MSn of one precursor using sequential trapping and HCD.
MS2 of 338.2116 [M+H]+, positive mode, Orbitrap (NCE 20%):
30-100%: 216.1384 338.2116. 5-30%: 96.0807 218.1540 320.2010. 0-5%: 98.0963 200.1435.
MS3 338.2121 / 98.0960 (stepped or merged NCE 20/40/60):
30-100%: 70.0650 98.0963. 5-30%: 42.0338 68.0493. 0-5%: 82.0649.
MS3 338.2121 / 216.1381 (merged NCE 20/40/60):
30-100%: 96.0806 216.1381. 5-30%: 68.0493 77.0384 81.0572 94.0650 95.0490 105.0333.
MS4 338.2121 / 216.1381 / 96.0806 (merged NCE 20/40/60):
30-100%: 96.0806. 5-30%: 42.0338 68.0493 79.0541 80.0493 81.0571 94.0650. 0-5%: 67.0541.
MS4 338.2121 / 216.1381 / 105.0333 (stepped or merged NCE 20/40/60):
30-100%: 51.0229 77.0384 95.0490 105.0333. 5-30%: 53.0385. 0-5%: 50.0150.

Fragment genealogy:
C22H28NO2+, minus C16H16O2 gives C6H12N+
C22H28NO2+, minus C8H10O gives C14H18NO+, minus C8H8O gives C6H10N+
C22H28NO2+, minus C8H10O gives C14H18NO+, minus C7H13N gives C7H5O+
1. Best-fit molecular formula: C22H27NO2
2. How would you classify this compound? Carbonyl compounds
3. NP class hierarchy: Alkaloids; Lysine alkaloids; Piperidine alkaloids
4. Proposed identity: lobeline
5. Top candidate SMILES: CN1C(CC(=O)c2ccccc2)CCCC1CC(O)c1ccccc1
